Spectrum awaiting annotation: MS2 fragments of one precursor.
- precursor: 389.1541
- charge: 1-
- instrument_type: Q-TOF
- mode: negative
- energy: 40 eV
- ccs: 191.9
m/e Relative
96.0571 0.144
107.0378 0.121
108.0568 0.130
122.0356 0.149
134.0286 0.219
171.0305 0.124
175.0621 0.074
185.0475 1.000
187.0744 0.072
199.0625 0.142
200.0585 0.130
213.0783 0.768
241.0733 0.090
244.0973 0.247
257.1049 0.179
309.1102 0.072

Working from [M-H]-: M = 389.1541 + 1.0073 = 390.1614 Da.
Tolerance 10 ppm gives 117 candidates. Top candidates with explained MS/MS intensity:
C18H20F2N6O2 -0.5 ppm, 100%
C13H21ClF2N10 +1.7 ppm, 100%
C13H23F5N6S -2.9 ppm, 100%
Fragment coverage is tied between C18H20F2N6O2 and C13H21ClF2N10; the assignment is C18H20F2N6O2 (-0.5 ppm, RDBE 11).
Fragment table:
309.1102 C15H13N6O2-, loss of C3H6F2
257.1049 C13H13N4O2-, loss of C5H6F2N2
241.0733 C12H9N4O2-, loss of C6H10F2N2
213.0783 C11H9N4O-, loss of C7H10F2N2O
199.0625 C10H7N4O-, loss of C8H12F2N2O
122.0356 C5H4N3O-, loss of C13H15F2N3O
108.0568 C5H6N3-, loss of C13H13F2N3O2
96.0571 C4H6N3-, loss of C14H13F2N3O2
Fragments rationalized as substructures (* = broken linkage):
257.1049 *CNc1[nH]nc(C)c1C(=O)Nc1ccccc1OC
213.0783 *Nc1[nH]nc(C)c1C(=O)Nc1ccccc1*
Identified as COc1ccccc1NC(=O)c1c(C)n[nH]c1NCc1cnn(CC(F)F)c1 (molecular formula C18H20F2N6O2).
